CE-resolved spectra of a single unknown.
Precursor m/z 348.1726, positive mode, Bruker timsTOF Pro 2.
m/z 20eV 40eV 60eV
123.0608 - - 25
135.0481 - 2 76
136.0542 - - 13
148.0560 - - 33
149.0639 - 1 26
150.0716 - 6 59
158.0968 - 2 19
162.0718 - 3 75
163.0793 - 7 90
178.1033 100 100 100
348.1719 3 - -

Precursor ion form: [M+H]+
Which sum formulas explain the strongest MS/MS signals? 178.1033 C11H13FN+; 163.0793 C10H10FN+; 162.0718 C10H9FN+; 158.0968 C11H12N+; 150.0716 C9H9FN+; 149.0639 C9H8FN+; 148.0560 C9H7FN+; 135.0481 C8H6FN+
MolecularFormula: C18H22FN3O3
Identify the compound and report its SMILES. COC1(c2nnc(CN3CCCc4ccc(C)c(F)c43)o2)CCOC1
Library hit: 8-fluoro-1-{[5-(3-methoxyoxolan-3-yl)-1,3,4-oxadiazol-2-yl]methyl}-7-methyl-1,2,3,4-tetrahydroquinoline
